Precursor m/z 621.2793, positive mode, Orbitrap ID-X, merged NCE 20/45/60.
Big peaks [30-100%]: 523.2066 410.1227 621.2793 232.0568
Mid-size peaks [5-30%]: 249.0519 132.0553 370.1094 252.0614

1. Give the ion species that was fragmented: [M+H]+
2. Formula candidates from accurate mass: C33H35F3N6O3 (-0.4 ppm), C30H45ClN6O2S2 (-2.2 ppm), C23H46Cl2N6O9 (+2.7 ppm), C31H34F6N6O (+3.5 ppm), C29H46ClFN2O7S (+3.5 ppm); 323 CHNOPSFCl formulas within 5 ppm
3. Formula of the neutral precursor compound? C33H35F3N6O3
4. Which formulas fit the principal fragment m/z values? 523.2066 C27H26F3N6O2+, 410.1227 C21H15F3N5O+, 132.0553 C7H6N3+
5. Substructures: amide, alcohol, benzene ring, imidazole, pyrazole, trifluoromethyl
6. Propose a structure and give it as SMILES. CC(C)CCNC(=O)c1ccc2c(c1)nc(Nc1n[nH]c3ccc(-c4ccccc4OC(F)(F)F)cc13)n2C1CCC(O)CC1
7. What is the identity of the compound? IRAK inhibitor 4
